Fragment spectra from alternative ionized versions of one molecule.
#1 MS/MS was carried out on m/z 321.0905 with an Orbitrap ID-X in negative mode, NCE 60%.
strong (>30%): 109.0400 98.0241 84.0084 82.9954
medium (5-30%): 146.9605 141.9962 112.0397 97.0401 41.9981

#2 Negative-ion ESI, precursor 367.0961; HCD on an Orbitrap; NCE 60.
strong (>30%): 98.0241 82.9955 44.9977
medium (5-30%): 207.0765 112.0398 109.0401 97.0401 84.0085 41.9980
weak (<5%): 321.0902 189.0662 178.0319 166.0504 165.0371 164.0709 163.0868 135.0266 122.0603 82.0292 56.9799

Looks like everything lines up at 322.0978 from 321.0905 as [M-H]-; 322.0979 from 367.0961 as [M+HCOO]- neutral.
- Anyone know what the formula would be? C15H18N2O4S
- Annotated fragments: from the [M-H]- precursor, 112.0397 C5H6NO2-; 109.0400 C5H5N2O-; 98.0241 C4H4NO2-; 84.0084 C3H2NO2-; 82.9954 C4H3S-
- Proposed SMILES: O=C(CN1C(=O)CCC1=O)NC1(c2cccs2)CCOCC1
